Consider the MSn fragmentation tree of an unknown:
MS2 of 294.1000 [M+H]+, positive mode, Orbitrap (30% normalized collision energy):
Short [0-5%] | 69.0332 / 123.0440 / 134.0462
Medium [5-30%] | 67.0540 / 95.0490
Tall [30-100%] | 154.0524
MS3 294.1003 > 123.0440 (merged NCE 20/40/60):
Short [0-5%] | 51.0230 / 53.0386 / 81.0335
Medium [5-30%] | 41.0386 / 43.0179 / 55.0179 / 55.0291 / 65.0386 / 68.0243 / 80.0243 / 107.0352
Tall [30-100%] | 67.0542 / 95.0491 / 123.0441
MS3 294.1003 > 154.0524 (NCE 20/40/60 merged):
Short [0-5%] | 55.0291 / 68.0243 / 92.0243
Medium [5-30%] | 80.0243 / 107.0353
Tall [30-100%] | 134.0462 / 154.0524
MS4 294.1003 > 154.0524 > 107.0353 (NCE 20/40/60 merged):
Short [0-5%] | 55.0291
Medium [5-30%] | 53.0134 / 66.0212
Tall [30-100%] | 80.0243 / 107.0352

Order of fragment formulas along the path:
C12H13FN5O3+ -(C5H6FN5O)-> C7H7O2+
C12H13FN5O3+ -(C7H8O3)-> C5H5FN5+ -(CH2FN)-> C4H3N4+
{"formula": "C12H12FN5O3", "smiles": "C#CC1(CO)OC(n2cnc3c(N)nc(F)nc32)CC1O", "name": "Islatravir"}
